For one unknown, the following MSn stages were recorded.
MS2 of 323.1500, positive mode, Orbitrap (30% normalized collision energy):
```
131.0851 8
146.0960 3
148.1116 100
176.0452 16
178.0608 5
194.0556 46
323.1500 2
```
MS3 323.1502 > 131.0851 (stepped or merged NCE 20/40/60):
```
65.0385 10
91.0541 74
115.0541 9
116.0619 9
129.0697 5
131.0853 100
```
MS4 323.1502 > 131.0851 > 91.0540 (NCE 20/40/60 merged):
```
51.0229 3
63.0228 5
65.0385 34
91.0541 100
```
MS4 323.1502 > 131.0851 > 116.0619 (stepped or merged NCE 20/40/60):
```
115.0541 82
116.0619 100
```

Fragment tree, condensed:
C18H19N4O2+ -(C8H8N4O2)-> C10H11+ -(C3H4)-> C7H7+
C18H19N4O2+ -(C8H8N4O2)-> C10H11+ -(CH3)-> C9H8+
Precursor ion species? [M+H]+
MolecularFormula: C18H18N4O2
Which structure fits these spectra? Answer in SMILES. Cc1cc2[nH]c(=O)c(C(=O)N3CCC(c4ccccc4)C3)cn2n1
Best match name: 2-methyl-6-(3-phenylpyrrolidine-1-carbonyl)-4H,5H-pyrazolo[1,5-a]pyrimidin-5-one
